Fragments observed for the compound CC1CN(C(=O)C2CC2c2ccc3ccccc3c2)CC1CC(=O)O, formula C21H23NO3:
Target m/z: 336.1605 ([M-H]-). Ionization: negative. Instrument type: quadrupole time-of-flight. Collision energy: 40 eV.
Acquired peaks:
127.0563,6 C10H7-
141.0705,16 C11H9-
142.0871,9 C7H12NO2-
165.0706,5 C13H9-
167.0866,65 C13H11-
169.1016,3 C13H13-
180.0577,9 C13H8O-
193.0653,100 C14H9O-
194.0730,23 C14H10O-
195.0792,12 C14H11O-
207.0804,19 C15H11O-
208.1127,5 C15H14N-
224.1080,4 C15H14NO-
250.1230,17 C17H16NO-
274.1598,5 C20H20N-
292.1712,14 C20H22NO-
CCS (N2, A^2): 208.7
